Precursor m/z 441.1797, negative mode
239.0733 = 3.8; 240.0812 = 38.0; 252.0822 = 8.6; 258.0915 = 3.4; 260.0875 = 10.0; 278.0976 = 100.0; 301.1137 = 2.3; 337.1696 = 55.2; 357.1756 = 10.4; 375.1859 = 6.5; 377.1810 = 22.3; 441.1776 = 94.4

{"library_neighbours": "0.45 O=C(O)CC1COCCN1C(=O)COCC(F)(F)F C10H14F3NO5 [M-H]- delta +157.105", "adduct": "[M-H]-", "neutral_mass": "442.1868", "candidate_formulas": "C25H25F3N2O2 (+0.4 ppm), C16H32Cl2N6O4 (+1.7 ppm), C18H32ClFN2O7 (-2.8 ppm), C17H33Cl2FN6S (+4.8 ppm); 90 CHNOPSFCl formulas within 5 ppm", "formula": "C25H25F3N2O2", "fragments": "357.1756 C24H22FN2-; 260.0875 C18H11FN-", "class": "Harmala alkaloids", "smiles": "CC1Cc2c([nH]c3ccccc23)C(c2c(F)cc(C=CC(=O)O)cc2F)N1CC(C)(C)F", "instrument": "Orbitrap ID-X", "collision_energy": "stepped or merged NCE 20/30/60"}
